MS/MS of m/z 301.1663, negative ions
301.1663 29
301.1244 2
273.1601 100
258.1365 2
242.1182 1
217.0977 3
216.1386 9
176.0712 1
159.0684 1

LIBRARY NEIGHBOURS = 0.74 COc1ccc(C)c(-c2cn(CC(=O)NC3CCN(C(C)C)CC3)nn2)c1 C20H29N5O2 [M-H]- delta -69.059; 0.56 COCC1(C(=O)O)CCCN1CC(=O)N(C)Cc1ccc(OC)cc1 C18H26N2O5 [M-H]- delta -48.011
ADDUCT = [M-H]-
CANDIDATE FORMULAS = C16H30OS2 (-0.8 ppm), C11H22F4N4O (+2.0 ppm), C16H22N4O2 (-2.3 ppm), C9H19FN10O (+2.8 ppm), C8H24ClFN8O (-3.3 ppm); 9 CHNOPSFCl formulas within 5 ppm
FORMULA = C16H22N4O2
PRECURSOR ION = C16H21N4O2-
GROUPS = amide, phenol, benzene ring
SMILES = CC(c1cccc(O)c1)N(C)C(=O)c1cn(C(C)(C)C)nn1
INSTRUMENT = Orbitrap ID-X
COLLISION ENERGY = NCE 20
